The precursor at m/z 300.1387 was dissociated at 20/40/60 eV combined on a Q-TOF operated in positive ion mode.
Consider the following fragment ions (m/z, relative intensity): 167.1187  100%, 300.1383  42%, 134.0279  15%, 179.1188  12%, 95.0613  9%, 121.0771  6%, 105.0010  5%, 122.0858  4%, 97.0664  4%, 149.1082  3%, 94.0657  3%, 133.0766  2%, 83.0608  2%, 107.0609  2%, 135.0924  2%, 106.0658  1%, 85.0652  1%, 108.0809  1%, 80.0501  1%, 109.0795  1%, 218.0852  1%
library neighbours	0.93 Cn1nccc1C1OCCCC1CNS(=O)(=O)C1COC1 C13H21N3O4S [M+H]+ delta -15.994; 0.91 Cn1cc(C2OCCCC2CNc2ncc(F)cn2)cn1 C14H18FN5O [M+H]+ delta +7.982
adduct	[M+H]+
formula	C13H21N3O3S
groups	sulfonamide, pyrazole
name	N-{[(2R,3S)-2-(1-methyl-1H-pyrazol-5-yl)oxan-3-yl]methyl}cyclopropanesulfonamide
smiles	Cn1nccc1C1OCCCC1CNS(=O)(=O)C1CC1
